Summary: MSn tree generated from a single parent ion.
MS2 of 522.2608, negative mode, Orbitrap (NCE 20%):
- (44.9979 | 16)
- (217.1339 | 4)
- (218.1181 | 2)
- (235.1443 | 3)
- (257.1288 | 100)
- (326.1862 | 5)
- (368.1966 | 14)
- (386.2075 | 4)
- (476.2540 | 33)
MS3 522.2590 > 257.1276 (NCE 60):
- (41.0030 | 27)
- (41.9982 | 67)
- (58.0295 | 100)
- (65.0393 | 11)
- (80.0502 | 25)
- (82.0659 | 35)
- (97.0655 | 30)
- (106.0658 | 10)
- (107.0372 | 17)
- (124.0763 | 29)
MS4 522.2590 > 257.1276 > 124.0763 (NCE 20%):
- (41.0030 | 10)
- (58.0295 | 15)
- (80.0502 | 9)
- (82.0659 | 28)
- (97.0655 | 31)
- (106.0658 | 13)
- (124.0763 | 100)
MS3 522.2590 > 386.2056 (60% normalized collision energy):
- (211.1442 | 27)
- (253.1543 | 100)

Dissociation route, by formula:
C29H36N3O6- -(C8H8O2)-> C21H28N3O4-
{"adduct": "[M+HCOO]-", "formula": "C28H35N3O4", "class": "Benzoic acids and derivatives", "smiles": "C1CCCC1N(C(=O)c1ccc(OC)cc1)C1(C(=O)NCc2ccccc2)CCN(C(C)=O)CC1", "name": "1-ACETYL-N-BENZYL-4-(N-CYCLOPENTYL4-METHOXYBENZAMIDO)PIPERIDINE-4-CARBOXAMIDE"}
